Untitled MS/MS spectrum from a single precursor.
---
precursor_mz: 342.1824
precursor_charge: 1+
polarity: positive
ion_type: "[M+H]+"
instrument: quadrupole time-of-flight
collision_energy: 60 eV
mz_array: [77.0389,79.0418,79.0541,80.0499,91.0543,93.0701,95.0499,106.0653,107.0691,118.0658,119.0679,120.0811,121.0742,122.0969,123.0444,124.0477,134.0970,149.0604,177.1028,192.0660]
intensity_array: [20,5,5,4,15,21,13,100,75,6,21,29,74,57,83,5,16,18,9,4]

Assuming [M+H]+, what neutral mass results? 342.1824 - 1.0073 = 341.1751 Da.
41 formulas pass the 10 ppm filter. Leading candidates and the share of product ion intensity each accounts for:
C16H24FN3O4 +0.1 ppm, 96%
C19H23N3O3 +3.5 ppm, 96%
C16H27N3O3S -6.4 ppm, 96%
Coverage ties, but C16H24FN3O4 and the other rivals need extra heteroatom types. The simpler C19H23N3O3 is right (+3.5 ppm; RDBE 10).
Interpreting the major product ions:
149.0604 C9H9O2+, loss of C10H15N3O
123.0444 C7H7O2+, loss of C12H17N3O
122.0969 C8H12N+, loss of C11H12N2O3
120.0811 C8H10N+, loss of C11H14N2O3
106.0653 C7H8N+, loss of C12H16N2O3
93.0701 C7H9+, loss of C12H15N3O3
77.0389 C6H5+, loss of C13H19N3O3; phenyl
With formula C19H23N3O3, the structure that explains the spectrum is c12cc(O)ccc1CN(C(=O)NCC(C)(C)c1ccncc1)CCO2.
